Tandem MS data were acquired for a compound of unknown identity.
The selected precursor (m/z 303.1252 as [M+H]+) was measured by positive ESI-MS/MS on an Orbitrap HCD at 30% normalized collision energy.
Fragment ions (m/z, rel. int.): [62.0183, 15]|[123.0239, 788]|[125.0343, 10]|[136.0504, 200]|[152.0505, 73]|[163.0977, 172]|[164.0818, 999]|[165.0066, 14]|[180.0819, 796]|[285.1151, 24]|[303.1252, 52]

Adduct [M+H]+ -> M = 303.1252 - 1.0073 = 302.1179 Da
Mass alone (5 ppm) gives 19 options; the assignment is C15H15FN4O2, error +0.1 ppm, RDBE 10.
Working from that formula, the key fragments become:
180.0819 C10H11FNO+, loss of C5H5N3O
164.0818 C8H10N3O+, loss of C7H6FNO
163.0977 C8H11N4+, loss of C7H5FO2
152.0505 C8H7FNO+, loss of C7H9N3O
136.0504 C6H6N3O+, loss of C9H10FNO
123.0239 C7H4FO+, loss of C8H12N4O
Likely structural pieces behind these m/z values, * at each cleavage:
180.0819 *CCCNC(=O)c1ccccc1F
164.0818 *CCCNC(=O)c1cnccn1
152.0505 *CNC(=O)c1ccccc1F
136.0504 *CNC(=O)c1cnccn1
With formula C15H15FN4O2, the structure that explains the spectrum is O=C(NCCCNC(=O)c1ccccc1F)c1cnccn1.
